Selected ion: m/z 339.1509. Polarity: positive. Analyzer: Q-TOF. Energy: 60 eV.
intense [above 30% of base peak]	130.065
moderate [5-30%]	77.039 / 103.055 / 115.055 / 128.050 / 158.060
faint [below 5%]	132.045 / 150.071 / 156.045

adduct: [M+H]+
formula: C20H19FN2O2
smiles: O=c1[nH]c2ccccc2cc1CN1CCOC(c2ccccc2F)C1
